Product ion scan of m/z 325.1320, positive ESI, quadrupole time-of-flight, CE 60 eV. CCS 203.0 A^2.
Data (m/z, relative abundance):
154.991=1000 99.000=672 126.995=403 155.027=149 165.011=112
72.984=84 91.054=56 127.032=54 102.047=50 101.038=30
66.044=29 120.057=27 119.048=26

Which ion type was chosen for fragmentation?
[M+H]+
Parent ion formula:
C16H22ClN2O3+
Which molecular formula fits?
C16H21ClN2O3
What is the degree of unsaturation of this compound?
7
Annotation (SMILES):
c1cc(C(=O)N2CC3OCCN(C)C3C2)c(OCC)cc1Cl
